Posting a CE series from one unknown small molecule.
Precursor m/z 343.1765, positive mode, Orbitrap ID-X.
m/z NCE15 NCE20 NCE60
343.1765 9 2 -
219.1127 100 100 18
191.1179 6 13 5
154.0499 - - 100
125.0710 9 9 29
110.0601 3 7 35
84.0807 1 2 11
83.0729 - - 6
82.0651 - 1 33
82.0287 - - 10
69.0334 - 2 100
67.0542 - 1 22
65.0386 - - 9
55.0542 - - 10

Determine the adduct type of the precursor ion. [M+H]+
Formula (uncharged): C18H22N4O3
Canonical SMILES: Cc1cc(C)nc(OC2CCCN(C(=O)c3cc(C4CC4)on3)C2)n1
